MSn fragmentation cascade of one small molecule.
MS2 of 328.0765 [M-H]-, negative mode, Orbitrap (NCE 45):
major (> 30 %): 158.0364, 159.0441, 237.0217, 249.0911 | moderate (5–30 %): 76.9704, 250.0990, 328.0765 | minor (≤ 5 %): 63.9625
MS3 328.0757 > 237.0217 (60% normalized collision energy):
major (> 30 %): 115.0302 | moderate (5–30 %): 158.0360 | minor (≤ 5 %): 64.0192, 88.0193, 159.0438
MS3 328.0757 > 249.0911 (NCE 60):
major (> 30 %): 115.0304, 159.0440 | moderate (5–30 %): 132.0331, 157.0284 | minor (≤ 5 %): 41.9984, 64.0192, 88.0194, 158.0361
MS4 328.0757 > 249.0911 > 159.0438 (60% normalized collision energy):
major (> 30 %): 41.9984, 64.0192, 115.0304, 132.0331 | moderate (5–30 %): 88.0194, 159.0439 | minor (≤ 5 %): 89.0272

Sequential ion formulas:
C16H14N3O3S- -(C7H7)-> C9H7N3O3S-
C16H14N3O3S- -(CH3O2S)-> C15H11N3O- -(C7H6)-> C8H5N3O-
Q: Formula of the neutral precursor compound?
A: C16H15N3O3S
Q: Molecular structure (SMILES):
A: O=S(C)(=O)Nc1ccc2ncn(Cc3ccccc3)c(=O)c2c1
